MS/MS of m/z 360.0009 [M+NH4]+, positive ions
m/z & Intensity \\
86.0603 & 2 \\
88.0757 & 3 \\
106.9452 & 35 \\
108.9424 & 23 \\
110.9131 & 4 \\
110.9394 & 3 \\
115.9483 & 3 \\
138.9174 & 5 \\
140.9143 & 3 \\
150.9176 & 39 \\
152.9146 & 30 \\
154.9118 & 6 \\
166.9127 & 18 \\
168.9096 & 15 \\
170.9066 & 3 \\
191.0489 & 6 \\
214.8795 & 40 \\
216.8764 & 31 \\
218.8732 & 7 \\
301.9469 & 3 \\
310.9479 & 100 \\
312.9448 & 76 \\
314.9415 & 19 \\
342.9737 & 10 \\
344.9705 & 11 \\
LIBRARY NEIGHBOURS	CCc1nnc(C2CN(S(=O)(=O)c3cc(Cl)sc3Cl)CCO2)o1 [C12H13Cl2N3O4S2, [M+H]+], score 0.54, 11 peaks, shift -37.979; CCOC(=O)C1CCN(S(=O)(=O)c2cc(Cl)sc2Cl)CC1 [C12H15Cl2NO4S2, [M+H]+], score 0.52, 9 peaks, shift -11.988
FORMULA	C10H12Cl2N2O3S2
SMILES	c1c(Cl)sc(Cl)c1S(=O)(=O)N(CCC#N)CCOC
INSTRUMENT	Bruker timsTOF Pro 2
COLLISION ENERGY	stepped 20/40/60 eV
CCS	173.9
